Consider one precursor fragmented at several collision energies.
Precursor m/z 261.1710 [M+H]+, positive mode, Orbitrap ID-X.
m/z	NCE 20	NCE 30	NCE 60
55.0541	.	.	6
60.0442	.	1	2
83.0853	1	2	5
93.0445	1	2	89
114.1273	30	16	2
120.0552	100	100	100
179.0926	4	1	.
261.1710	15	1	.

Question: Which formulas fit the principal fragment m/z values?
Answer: 120.0552 C6H6N3+; 114.1273 C7H16N+; 93.0445 C5H5N2+
Question: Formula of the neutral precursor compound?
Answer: C14H20N4O
Question: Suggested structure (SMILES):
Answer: C1CCCC(N(C)C(=O)C2NCc3ncncc32)C1
